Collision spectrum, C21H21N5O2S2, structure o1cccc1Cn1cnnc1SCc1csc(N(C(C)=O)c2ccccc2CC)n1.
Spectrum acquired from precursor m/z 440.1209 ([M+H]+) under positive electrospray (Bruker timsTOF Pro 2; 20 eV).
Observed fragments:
strong: 259.091, 440.122
medium: 81.034, 217.080, 261.089, 297.106, 339.116
weak: 398.111
